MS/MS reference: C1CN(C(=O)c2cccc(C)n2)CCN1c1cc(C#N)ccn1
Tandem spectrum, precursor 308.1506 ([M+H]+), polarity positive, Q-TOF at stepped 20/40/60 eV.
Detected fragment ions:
Abundant, > 30 %	92.0499 [C6H6N+]	308.1510 [C17H18N5O+]
Less abundant, 5–30 %	65.0392	119.0609 [C7H7N2+]	120.0448 [C7H6NO+]	146.0718 [C8H8N3+]	163.0873 [C9H11N2O+]
Low abundance, ≤ 5 %	290.1403 [C17H16N5+]
Collision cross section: 174.9
